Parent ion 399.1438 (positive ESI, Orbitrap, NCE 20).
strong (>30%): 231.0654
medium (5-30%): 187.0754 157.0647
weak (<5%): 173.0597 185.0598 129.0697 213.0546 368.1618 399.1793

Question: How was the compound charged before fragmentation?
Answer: [M+H]+
Question: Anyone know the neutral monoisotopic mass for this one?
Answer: 398.1366
Question: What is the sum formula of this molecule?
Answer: C22H22O7
Question: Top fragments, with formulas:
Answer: 231.0654 C13H11O4+; 187.0754 C12H11O2+; 173.0597 C11H9O2+; 157.0647 C11H9O+
Question: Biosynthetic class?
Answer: Shikimates and Phenylpropanoids; Lignans
Question: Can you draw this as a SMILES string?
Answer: COc1cc(C2c3cc4c(cc3CC3COC(=O)C32)OCO4)cc(OC)c1OC
Question: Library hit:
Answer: Deoxypodophyllotoxin
